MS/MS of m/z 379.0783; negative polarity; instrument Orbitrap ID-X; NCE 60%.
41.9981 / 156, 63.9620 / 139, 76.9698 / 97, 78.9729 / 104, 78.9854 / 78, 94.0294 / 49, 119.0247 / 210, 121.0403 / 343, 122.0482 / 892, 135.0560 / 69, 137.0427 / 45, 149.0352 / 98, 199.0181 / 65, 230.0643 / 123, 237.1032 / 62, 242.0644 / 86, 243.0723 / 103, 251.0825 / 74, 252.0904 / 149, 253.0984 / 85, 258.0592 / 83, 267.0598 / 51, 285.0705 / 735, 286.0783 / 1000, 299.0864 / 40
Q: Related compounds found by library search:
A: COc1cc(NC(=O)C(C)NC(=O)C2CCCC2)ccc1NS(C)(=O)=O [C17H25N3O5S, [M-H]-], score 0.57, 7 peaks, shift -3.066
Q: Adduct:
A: [M-H]-
Q: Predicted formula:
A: C17H20N2O4S2
Q: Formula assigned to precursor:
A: C17H19N2O4S2-
Q: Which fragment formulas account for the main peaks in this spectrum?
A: 286.0783 C15H14N2O2S-, 285.0705 C15H13N2O2S-, 230.0643 C13H12NOS-, 63.9620 O2S-, 41.9981 CNO-
Q: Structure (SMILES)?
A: COc1ccc(NC(=O)c2csc3c2CCCC3)cc1NS(C)(=O)=O
